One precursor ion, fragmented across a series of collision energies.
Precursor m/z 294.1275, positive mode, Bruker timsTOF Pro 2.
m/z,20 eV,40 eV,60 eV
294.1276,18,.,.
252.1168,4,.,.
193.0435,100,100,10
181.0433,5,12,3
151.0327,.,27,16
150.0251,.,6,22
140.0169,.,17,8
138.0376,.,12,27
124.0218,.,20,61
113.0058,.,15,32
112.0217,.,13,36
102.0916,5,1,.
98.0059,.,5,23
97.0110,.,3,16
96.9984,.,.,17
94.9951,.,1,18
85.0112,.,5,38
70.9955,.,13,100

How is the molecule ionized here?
[M+H]+
Fragment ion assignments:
193.0435 C9H9N2OS+; 181.0433 C8H9N2OS+; 151.0327 C7H7N2S+; 150.0251 C7H6N2S+; 112.0217 C5H6NS+; 98.0059 C4H4NS+; 97.0110 C5H5S+; 96.9984 C4H3NS+
So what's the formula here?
C14H19N3O2S
Which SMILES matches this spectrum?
c1(CCN(C(C)=O)C(C)C)nc(-c2cnoc2C)cs1
